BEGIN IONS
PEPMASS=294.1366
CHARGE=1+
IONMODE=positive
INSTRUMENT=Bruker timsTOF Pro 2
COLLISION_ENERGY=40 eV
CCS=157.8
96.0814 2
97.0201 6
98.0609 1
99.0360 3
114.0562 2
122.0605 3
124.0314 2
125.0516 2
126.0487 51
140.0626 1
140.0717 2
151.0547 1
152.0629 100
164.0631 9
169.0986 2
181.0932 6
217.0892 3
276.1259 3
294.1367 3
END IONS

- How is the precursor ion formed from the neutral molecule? [M+H]+
- Assigned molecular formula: C13H16FN5O2
- Give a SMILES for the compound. CNC(=O)C1CC(=O)N(C2CN(c3ncc(F)cn3)C2)C1
